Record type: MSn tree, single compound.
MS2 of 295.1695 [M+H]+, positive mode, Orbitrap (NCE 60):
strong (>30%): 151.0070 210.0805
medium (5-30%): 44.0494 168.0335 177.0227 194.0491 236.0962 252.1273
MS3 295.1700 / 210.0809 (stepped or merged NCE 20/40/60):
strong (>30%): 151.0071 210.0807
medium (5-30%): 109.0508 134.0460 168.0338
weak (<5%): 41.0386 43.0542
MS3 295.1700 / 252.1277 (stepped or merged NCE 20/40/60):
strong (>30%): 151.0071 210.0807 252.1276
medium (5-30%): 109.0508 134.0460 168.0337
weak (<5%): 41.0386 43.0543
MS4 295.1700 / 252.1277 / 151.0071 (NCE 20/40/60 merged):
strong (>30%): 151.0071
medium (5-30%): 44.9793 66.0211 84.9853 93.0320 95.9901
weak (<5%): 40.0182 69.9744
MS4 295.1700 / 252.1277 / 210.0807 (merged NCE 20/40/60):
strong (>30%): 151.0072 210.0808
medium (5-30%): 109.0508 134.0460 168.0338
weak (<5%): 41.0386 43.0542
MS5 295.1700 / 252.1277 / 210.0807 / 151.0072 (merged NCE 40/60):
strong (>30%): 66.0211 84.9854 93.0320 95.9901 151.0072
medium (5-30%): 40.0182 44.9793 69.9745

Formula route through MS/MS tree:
C13H23N6S+, minus C5H11N gives C8H12N5S+
C13H23N6S+, minus C2H5N gives C11H18N5S+, minus C3H6 gives C8H12N5S+, minus C3H9N gives C5H3N4S+
Q: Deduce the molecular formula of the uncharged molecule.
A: C13H22N6S
Q: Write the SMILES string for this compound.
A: CCCNc1nc(SCCC)nc2c1cnn2CCN
